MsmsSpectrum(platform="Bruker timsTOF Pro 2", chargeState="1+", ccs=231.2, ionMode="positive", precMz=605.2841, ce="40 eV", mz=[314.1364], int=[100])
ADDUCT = [2M+Na]+
FORMULA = C16H21NO4
PRECURSOR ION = C32H42N2NaO8+
FRAGMENTS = 314.1364 C16H21NNaO4+
